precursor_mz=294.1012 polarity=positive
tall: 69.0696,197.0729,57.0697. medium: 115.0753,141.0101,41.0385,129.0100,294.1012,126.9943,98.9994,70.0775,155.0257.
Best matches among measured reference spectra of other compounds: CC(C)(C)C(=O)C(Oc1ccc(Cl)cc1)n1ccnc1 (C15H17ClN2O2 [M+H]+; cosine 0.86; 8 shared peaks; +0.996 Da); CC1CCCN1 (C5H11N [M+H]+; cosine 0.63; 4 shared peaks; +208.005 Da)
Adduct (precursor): [M+H]+
Exact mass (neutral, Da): 293.0931
Possible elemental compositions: C14H16ClN3O2 (+2.8 ppm), C12H12F5N3 (-4.1 ppm), C20H11N3 (-4.7 ppm); 18 CHNOPSFCl formulas within 5 ppm
Candidate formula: C14H16ClN3O2
Exercise: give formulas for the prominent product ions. 197.0729 C11H14ClO+, 69.0696 C5H9+, 57.0697 C4H9+
Proposed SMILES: n1cnn(C(Oc2ccc(Cl)cc2)C(=O)C(C)(C)C)c1
Which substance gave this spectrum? triadimefon
Which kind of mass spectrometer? Orbitrap ID-X
CE: merged NCE 20/30/60
